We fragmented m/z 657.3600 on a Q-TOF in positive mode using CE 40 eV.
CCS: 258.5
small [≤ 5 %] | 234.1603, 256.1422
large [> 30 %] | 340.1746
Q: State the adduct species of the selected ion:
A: [2M+Na]+
Q: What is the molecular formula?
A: C16H23N5O2
Q: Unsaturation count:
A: 8
Q: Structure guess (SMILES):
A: n1oc(C)nc1C1(NC(=O)c2n[nH]c(C)c2C)CCCCCC1
